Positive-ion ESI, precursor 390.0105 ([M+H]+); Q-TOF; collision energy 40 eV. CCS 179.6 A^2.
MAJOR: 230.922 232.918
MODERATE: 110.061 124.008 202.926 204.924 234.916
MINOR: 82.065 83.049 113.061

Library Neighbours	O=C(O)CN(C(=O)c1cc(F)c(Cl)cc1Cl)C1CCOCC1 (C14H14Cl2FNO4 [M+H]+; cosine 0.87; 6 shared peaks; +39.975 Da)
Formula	C15H17BrClNO4
Precursor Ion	C15H18BrClNO4+
Fragments	230.922 C8H5BrClO+; 202.926 C7H5BrCl+; 124.008 C7H5Cl+; 113.061 C6H9O2+; 110.061 C6H8NO+
Smiles	COCC1(C(=O)O)CCN(C(=O)c2cc(C)c(Br)c(Cl)c2)C1
